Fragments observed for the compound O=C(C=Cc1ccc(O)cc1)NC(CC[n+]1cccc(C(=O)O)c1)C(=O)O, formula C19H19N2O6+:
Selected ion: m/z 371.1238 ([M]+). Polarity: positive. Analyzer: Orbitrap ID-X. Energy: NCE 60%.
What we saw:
strong (>30%): 147.0441 [C9H7O2+]
medium (5-30%): 91.0542 [C7H7+] 119.0492 [C8H7O+] 146.0602 [C9H8NO+] 172.0759 [C11H10NO+] 202.0866 [C12H12NO2+]
weak (<5%): 118.0652 [C8H8N+] 145.0649
